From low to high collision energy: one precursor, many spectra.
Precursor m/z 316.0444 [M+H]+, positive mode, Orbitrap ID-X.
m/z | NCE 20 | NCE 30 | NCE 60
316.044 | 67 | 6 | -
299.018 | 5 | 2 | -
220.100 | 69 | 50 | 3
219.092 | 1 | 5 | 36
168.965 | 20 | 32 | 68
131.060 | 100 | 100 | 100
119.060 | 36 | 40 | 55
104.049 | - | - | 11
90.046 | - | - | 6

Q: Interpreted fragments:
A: 220.100 C15H12N2+, 219.092 C15H11N2+, 168.965 C7H6Br+, 131.060 C8H7N2+, 119.060 C7H7N2+, 104.049 C7H6N+
Q: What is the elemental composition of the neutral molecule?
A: C15H14BrN3
Q: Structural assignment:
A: Brc1ccc(CNCc2nc3ccccc3[nH]2)cc1
